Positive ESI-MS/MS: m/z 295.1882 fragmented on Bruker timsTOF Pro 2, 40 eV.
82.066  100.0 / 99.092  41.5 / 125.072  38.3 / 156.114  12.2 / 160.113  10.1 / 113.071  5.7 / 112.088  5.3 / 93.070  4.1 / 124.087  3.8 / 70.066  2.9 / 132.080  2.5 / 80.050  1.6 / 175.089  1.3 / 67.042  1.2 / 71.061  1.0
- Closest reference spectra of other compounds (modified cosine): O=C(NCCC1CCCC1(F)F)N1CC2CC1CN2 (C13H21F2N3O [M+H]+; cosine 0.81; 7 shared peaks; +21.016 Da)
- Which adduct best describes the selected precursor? [M+H]+
- Formulas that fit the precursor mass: C13H22N6O2 (+1.7 ppm), C13H30N2OS2 (+3.3 ppm), C11H27N4O3P (-3.9 ppm), C8H23ClN10 (+4.6 ppm), C18H24F2O (+4.8 ppm); 16 CHNOPSFCl formulas within 10 ppm
- Molecular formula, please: C13H22N6O2
- State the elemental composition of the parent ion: C13H23N6O2+
- Fragment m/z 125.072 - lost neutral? C7H14N4O
- Can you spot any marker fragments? 70.066 = pyrrolinium (proline/pyrrolidine immonium)
- SMILES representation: CNC(=O)NC1CCN(CC(=O)Nc2cc(C)nn2C)C1
